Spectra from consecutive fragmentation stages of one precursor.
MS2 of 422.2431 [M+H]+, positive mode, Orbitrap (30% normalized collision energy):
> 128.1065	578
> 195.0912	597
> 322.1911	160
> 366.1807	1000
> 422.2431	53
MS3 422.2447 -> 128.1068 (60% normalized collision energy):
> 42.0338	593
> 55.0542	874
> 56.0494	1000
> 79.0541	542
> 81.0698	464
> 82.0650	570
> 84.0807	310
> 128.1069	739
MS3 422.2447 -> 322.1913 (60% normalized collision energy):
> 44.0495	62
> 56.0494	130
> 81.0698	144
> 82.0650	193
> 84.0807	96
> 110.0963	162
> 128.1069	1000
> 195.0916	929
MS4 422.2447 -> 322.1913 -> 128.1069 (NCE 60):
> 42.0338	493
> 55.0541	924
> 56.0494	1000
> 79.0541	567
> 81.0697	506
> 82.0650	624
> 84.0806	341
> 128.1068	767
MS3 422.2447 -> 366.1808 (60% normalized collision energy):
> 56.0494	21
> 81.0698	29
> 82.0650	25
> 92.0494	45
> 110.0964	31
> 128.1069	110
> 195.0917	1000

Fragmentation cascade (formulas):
C25H32N3O3+ -(C18H18N2O2)-> C7H14NO+
C25H32N3O3+ -(C5H8O2)-> C20H24N3O+ -(C13H10N2)-> C7H14NO+
C25H32N3O3+ -(C4H8)-> C21H24N3O3+
- Top-ranked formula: C25H31N3O3
- Identify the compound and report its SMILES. c1(-c2ccccc2)nc2ccccc2n1C(CO)C1CCN(C(=O)OC(C)(C)C)CC1
